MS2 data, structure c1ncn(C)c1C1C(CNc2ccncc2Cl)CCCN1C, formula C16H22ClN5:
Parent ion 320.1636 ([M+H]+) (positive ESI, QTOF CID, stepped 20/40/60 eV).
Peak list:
(141.022 1000) <C6H6ClN2+>;
(320.164 852) <C16H23ClN5+>;
(180.150 270) <C10H18N3+>;
(110.098 264) <C7H12N+>;
(98.098 210) <C6H12N+>;
(83.062 193) <C4H7N2+>;
(149.108 116);
(95.062 111) <C5H7N2+>;
(192.150 98) <C11H18N3+>;
(238.111 95) <C12H17ClN3+>;
(114.011 69) <C5H5ClN+>;
(113.004 53) <C5H4ClN+>
CCS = 172.2
